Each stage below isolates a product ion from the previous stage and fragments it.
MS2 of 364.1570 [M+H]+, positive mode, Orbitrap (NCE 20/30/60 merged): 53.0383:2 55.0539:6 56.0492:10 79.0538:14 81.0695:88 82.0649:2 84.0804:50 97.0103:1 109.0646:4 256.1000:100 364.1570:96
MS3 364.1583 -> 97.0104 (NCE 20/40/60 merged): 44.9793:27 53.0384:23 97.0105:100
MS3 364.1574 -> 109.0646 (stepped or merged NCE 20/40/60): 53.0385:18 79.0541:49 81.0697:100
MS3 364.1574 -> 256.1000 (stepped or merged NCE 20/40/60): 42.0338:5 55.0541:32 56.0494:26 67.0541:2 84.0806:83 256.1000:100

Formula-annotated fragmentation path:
C19H26NO4S+ -(C14H21NO4)-> C5H5S+
C19H26NO4S+ -(C12H17NO3S)-> C7H9O+
C19H26NO4S+ -(C7H8O)-> C12H18NO3S+
1. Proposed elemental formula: C19H25NO4S
2. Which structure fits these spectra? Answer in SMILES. C1CN(C(=O)C2CC=CCC2)CCC1S(=O)(=O)c1ccc(OC)cc1
